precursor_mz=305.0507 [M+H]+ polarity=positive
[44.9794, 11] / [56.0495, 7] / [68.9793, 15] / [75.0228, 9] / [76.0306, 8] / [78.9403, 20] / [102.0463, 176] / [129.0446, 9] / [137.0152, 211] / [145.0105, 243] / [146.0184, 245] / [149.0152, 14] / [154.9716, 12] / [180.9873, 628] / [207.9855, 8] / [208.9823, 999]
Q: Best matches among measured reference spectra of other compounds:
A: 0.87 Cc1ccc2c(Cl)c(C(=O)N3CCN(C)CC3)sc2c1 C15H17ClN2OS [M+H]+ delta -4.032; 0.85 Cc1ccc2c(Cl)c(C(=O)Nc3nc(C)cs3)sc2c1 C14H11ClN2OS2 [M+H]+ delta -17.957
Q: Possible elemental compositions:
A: C14H13N2O2PS (-0.4 ppm), C15H13ClN2OS (-0.9 ppm), C13H9FN4O2S (+1.3 ppm), C8H13FO11 (-2.5 ppm); 32 CHNOPSFCl formulas within 5 ppm
Q: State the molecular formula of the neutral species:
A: C15H13ClN2OS
Q: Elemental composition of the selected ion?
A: C15H14ClN2OS+
Q: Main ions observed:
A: 208.9823 C10H6ClOS+; 180.9873 C9H6ClS+; 146.0184 C9H6S+; 145.0105 C9H5S+
Q: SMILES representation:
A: Cc1ccc2c(Cl)c(C(=O)n3nc(C)cc3C)sc2c1
Q: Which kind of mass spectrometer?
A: Orbitrap ID-X, MSn scans merged into one pseudo-MS2
Q: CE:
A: merged NCE 15/20/40/60
